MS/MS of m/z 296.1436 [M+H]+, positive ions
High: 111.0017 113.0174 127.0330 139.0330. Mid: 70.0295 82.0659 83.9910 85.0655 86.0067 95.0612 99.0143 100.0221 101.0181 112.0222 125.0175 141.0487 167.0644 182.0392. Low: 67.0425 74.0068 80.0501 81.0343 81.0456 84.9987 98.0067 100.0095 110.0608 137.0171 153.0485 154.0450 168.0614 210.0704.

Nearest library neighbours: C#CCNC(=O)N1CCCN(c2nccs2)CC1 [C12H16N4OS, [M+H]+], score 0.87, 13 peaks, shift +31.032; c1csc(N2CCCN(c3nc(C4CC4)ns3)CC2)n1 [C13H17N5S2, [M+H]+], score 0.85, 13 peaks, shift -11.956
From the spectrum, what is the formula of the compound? C14H21N3O2S
Going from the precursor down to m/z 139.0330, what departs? C8H15NO2
Degrees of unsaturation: 6
Q: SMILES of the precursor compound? COC(C(=O)N1CCCN(c2nccs2)CC1)C1CC1
Identified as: 2-cyclopropyl-2-methoxy-1-[4-(1,3-thiazol-2-yl)-1,4-diazepan-1-yl]ethan-1-one
Instrument: Bruker timsTOF Pro 2
CE: 60 eV
CCS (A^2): 160.9
